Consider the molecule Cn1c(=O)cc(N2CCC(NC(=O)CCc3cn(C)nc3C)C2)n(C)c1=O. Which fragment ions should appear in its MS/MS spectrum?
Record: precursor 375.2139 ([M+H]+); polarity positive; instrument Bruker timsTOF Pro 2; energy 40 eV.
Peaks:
Mass: 70.0648 82.0291 87.0916 94.0655 109.0766 151.0873 156.0775 168.0763 168.1138 180.0764 208.1088 225.1349 237.1706 263.1514 375.2134
INTENSITY: 2 3 4 4 100 25 2 2 7 3 75 16 12 2 5
CCS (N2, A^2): 182.3
